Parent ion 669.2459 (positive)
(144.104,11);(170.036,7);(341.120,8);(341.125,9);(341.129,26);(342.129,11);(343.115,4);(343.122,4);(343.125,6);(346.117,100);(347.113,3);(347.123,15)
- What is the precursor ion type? [2M+Na]+
- Which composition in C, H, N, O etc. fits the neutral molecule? C18H17N3O3
- Any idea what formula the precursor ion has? C36H34N6NaO6+
- What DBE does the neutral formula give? 12
- Which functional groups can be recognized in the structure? amide, methoxy, benzene ring, pyridine
- What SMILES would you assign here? COc1cccc(C(=O)NCCc2coc(-c3ccccc3)n2)n1
- Which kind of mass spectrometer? Bruker timsTOF Pro 2
- Energy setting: 40 eV
- Collision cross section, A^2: 253.7
